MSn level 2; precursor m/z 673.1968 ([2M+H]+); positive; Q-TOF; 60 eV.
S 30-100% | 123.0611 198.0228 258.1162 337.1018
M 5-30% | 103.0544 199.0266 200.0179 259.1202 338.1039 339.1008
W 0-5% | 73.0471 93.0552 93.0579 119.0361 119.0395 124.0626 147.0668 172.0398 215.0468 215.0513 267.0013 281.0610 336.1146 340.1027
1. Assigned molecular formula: C16H17FN2O3S
2. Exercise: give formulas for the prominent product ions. 337.1018 C16H18FN2O3S+; 103.0544 C8H7+
3. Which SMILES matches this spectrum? CS(=O)(=O)Nc1ccc(C(=O)NCCc2ccccc2F)cc1
